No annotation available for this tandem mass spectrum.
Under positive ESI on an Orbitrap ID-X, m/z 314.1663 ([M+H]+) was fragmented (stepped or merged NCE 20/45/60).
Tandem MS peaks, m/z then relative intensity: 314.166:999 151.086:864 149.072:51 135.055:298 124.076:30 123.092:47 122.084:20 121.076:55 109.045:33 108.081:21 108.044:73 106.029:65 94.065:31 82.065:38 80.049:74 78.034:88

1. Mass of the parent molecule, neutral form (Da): 313.1590
2. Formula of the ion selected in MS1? C18H21FN3O+
3. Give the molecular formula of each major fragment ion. 151.086 C8H11N2O+, 135.055 C7H7N2O+, 108.044 C6H6NO+, 80.049 C5H6N+, 78.034 C5H4N+
4. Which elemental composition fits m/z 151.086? C8H11N2O+
5. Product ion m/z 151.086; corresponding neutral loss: C10H10FN
6. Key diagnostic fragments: 109.045 = fluorobenzyl
7. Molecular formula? C18H20FN3O
8. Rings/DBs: 10
9. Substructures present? amide; aniline nitrogen; benzene ring; pyridine; pyrrolidine; aryl fluoride
10. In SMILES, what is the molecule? CN(C)c1ccc(C(=O)N2CCC(c3ccccc3F)C2)cn1
